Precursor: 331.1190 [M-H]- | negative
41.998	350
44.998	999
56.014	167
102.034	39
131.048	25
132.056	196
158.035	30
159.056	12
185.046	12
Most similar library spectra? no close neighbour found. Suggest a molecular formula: C19H16N4O2. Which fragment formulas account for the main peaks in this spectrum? 102.034 C7H4N-, 41.998 CNO-. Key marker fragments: 41.998 = cyanate. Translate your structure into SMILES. CC(Cc1nc(-c2ccccc2)no1)NC(=O)c1cccc(C#N)c1. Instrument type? Orbitrap ID-X. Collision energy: NCE 60.
